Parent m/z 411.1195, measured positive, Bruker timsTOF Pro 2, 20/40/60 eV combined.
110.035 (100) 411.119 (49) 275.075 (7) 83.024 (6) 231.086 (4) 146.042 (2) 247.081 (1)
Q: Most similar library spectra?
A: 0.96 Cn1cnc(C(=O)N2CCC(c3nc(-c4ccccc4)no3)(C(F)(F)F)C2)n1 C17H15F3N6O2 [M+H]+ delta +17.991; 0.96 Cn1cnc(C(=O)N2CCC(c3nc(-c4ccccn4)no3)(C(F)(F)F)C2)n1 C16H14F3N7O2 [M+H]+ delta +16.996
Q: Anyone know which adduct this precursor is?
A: [M+H]+
Q: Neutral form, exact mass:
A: 410.1114
Q: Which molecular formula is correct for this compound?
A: C17H14F4N6O2
Q: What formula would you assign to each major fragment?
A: 231.086 C9H10F3N4+; 110.035 C4H4N3O+
Q: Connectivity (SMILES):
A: Cn1cnc(C(=O)N2CCC(c3nc(-c4cccc(F)c4)no3)(C(F)(F)F)C2)n1
